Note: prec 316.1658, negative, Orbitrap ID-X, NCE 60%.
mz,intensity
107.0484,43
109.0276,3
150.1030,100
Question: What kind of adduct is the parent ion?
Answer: [M-H]-
Question: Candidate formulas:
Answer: C12H24ClN7O (0.0 ppm), C14H27ClF3NO (-0.8 ppm), C17H23N3O3 (-2.7 ppm), C17H26ClF2N (+2.8 ppm); 13 CHNOPSFCl formulas within 5 ppm
Question: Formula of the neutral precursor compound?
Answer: C17H23N3O3
Question: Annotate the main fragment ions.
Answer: 150.1030 C8H12N3-, 107.0484 C5H5N3-
Question: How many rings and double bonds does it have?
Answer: 8
Question: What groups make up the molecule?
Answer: carboxylic acid, amide, pyrimidine
Question: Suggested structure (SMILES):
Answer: CC(C)Cc1ncc(NC(=O)C2(C(=O)O)CC3(CCC3)C2)cn1
